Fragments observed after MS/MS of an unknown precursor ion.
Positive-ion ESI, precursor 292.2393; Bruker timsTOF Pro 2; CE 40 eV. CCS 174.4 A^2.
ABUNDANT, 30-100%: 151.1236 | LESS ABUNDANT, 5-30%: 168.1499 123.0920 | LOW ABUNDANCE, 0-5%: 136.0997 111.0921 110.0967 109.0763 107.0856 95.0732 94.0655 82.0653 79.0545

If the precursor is [M+H]+, then M = 292.2393 - 1.0073 = 291.2320 Da.
We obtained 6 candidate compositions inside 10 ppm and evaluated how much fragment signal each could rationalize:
C14H30FN3O2 -0.6 ppm, 0%
C17H29N3O +3.3 ppm, 100%
C10H26FN9 +8.6 ppm, 13%
C17H29N3O is favoured by the fragmentation data (+3.3 ppm; RDBE 5).
Here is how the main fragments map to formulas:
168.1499 C9H18N3+, loss of C8H12O
151.1236 C9H15N2+, loss of C8H15NO
123.0920 C7H11N2+, loss of C10H19NO
109.0763 C6H9N2+, loss of C11H21NO
79.0545 C6H7+, loss of C11H23N3O
Which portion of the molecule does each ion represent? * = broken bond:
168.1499 *NC(C)Cc1c(C)nn(C)c1C
151.1236 *C(C)Cc1c(C)nn(C)c1C
123.0920 *Cc1c(C)nn(C)c1C
109.0763 *c1c(C)nn(C)c1C
Output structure c1(CC(C)NC(=O)CCC2CCCC2)c(C)nn(C)c1C, formula C17H29N3O.
